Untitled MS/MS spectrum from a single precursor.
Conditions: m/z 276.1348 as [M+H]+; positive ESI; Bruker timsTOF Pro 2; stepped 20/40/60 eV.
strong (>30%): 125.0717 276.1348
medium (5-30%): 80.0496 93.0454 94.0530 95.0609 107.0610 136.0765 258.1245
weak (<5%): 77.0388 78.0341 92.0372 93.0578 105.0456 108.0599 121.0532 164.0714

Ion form [M+H]+; neutral M computed as 276.1348 - 1.0073 = 275.1275.
Q: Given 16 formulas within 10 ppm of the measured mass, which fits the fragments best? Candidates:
C14H17N3O3 +1.9 ppm, 99%
C9H18ClN7O +5.0 ppm, 98%
C8H18N7O2P +5.7 ppm, 99%
Parsimony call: C14H17N3O3 (+1.9 ppm, RDBE 8) beats C8H18N7O2P, which covers the fragments equally but needs more heteroatom kinds.
What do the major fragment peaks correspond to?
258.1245 C14H16N3O2+, loss of water (H2O)
136.0765 C8H10NO+, loss of C6H8N2O2
125.0717 C6H9N2O+, loss of C8H9NO2
107.0610 C6H7N2+, loss of C8H11NO3
95.0609 C5H7N2+, loss of C9H11NO3
94.0530 C5H6N2+, loss of C9H12NO3
93.0454 C5H5N2+, loss of C9H13NO3
80.0496 C5H6N+, loss of C9H12N2O3
77.0388 C6H5+, loss of C8H13N3O3; phenyl
Likely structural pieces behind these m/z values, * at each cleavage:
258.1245 *CCc1cnn(CC(=O)Nc2ccc(OC)cc2)c1
136.0765 *CC(=O)Nc1ccc(*)cc1
125.0717 *Cn1cc(CCO)cn1
107.0610 *CCc1cnn(C*)c1
ID: c1(NC(=O)Cn2cc(CCO)cn2)ccc(OC)cc1  FORMULA: C14H17N3O3
